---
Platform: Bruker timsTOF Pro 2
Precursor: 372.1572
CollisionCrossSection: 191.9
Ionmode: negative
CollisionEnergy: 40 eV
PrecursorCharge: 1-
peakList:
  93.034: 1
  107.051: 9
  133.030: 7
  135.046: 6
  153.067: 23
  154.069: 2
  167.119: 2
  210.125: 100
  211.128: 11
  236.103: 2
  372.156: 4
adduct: [M-H]-
candidate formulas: C19H23N3O5 (+1.9 ppm), C9H21F6N7O2 (-4.3 ppm), C11H26Cl2FN9 (-7.4 ppm), C12H28N3O8P (+8.2 ppm), C16H33ClFNOS2 (-8.4 ppm); 74 CHNOPSFCl formulas within 10 ppm
formula: C19H23N3O5
precursor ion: C19H22N3O5-
fragments: 210.125 C10H16N3O2-, 153.067 C7H9N2O2-, 135.046 C8H7O2-, 133.030 C8H5O2-, 107.051 C7H7O-
smiles: O=C(Cc1ccc2c(c1)OCO2)NCCCN1C(=O)NC2(CCCC2)C1=O
